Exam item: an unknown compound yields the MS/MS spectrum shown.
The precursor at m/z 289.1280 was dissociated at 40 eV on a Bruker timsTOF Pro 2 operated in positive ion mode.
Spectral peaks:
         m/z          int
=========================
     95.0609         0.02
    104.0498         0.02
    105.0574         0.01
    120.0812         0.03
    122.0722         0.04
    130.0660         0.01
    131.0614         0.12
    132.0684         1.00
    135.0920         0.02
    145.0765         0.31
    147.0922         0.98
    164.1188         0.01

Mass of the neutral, [M+H]+ basis: 289.1280 - 1.0073 = 288.1207 Da
Formula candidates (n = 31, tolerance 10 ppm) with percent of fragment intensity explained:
C12H15F3N4O +3.2 ppm, 100%
C14H16N4O3 -5.3 ppm, 100%
C15H14F2N4 +7.2 ppm, 100%
Both C12H15F3N4O and C14H16N4O3 account for the product ions equally. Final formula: C12H15F3N4O (+3.2 ppm, RDBE 6).
Peak-by-peak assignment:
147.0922 C9H11N2+, loss of C3H5F3N2O
145.0765 C9H9N2+, loss of C3H7F3N2O
132.0684 C8H8N2+, loss of C4H8F3N2O
Structural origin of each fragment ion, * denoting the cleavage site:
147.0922 *C(c1nccc(C)n1)C1CC1
145.0765 *C(c1nccc(C)n1)C1CC1
132.0684 *c1ccnc(C(*)C2CC2)n1
The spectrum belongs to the C12H15F3N4O compound Cc1ccnc(C(NC(=O)NCC(F)(F)F)C2CC2)n1.
Isomeric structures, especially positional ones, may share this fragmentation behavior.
